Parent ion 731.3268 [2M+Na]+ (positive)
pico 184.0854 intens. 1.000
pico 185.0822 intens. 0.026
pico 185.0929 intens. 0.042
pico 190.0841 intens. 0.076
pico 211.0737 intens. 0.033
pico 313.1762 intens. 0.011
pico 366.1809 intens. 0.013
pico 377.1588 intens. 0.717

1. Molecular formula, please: C19H22N4O3
2. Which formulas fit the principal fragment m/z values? 377.1588 C19H22N4NaO3+, 190.0841 C9H13NNaO2+, 184.0854 C9H11N3Na+
3. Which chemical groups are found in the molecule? methoxy, urea, benzene ring, pyridine, imidazole
4. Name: 1-[(3,4-dimethoxyphenyl)methyl]-3-(2-{imidazo[1,2-a]pyridin-2-yl}ethyl)urea
5. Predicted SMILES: COc1ccc(CNC(=O)NCCc2cn3ccccc3n2)cc1OC
6. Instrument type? Bruker timsTOF Pro 2
7. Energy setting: 60 eV
8. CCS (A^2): 262.9
